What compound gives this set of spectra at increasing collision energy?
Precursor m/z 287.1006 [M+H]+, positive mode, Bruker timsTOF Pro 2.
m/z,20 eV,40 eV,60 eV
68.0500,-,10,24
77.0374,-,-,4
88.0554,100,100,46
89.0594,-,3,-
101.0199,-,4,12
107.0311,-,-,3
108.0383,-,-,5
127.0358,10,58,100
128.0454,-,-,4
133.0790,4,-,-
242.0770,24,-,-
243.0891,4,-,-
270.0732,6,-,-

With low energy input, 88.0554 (C4H7FN+) is the prominent product ion; with high energy input, 127.0358 (C7H5F2+) is.
1. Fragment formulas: 242.0770 C12H11F3NO+; 127.0358 C7H5F2+; 88.0554 C4H7FN+; 68.0500 C4H6N+
2. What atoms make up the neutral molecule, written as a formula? C13H13F3N2O2
3. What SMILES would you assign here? NC(=O)C1CC(F)CN1C(=O)Cc1ccc(F)cc1F
